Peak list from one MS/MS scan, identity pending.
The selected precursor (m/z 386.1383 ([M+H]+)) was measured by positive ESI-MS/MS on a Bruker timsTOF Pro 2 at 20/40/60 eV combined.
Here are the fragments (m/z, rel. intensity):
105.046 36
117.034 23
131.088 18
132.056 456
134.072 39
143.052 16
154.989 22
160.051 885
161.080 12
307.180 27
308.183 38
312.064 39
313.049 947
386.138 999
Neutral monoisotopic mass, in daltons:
385.1306
What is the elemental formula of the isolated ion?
C19H21ClN5O2+
Fragmentation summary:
313.049 C15H10ClN4O2+, 312.064 C15H11ClN5O+, 160.051 C8H6N3O+, 132.056 C7H6N3+
Annotate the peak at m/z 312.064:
C15H11ClN5O+
Mass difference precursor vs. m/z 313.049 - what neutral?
C4H11N
Which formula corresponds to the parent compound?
C19H20ClN5O2
What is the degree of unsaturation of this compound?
12
Structural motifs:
amide, benzene ring, pyridine, imidazole, aryl chloride
Write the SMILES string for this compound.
n1cn(C)c2c(C(=O)Nc3ccc(C(=O)NCC(C)C)c(Cl)c3)cncc12
